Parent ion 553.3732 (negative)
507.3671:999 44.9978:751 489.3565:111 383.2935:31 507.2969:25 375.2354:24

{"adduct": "[M+HCOO]-", "candidate_formulas": "C27H44N10 (-0.1 ppm), C23H49FN6O5 (+0.3 ppm), C30H52O6 (-2.7 ppm), C29H52F4S (+4.7 ppm); 29 CHNOPSFCl formulas within 5 ppm", "formula": "C30H52O6", "precursor_ion": "C31H53O8-", "fragments": "507.3671 C30H51O6-, 489.3565 C30H49O5-, 383.2935 C26H39O2-", "class": "Lipids and lipid-like molecules > Prenol lipids > Triterpenoids", "np_class": "Terpenoids / Triterpenoids / Lanostane, Tirucallane and Euphane triterpenoids", "name": "Fasciculol C", "smiles": "CC(C)(O)C(O)CCC(CO)C1CCC2(C)C3=C(CC(O)C12C)C1(C)CC(O)C(O)C(C)(C)C1CC3", "main_family": "Strophariaceae", "instrument": "Orbitrap ID-X", "collision_energy": "30% (normalized)"}
